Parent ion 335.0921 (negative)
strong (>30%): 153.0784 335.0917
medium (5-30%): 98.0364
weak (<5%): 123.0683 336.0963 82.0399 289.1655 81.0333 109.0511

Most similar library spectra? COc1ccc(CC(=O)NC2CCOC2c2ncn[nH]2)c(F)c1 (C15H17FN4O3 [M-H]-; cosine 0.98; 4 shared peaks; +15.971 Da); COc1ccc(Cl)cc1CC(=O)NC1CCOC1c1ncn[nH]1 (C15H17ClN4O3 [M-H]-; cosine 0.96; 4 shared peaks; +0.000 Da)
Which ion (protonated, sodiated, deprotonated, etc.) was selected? [M-H]-
Monoisotopic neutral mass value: 336.0989
Assigned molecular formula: C15H17ClN4O3
Precursor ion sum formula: C15H16ClN4O3-
Key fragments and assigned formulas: 153.0784 C6H9N4O-; 123.0683 C5H7N4-; 98.0364 C3H4N3O-
Structural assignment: COc1cc(CC(=O)NC2CCOC2c2ncn[nH]2)ccc1Cl
MS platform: Bruker timsTOF Pro 2
CE: 20/40/60 eV combined
Collision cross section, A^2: 180.2
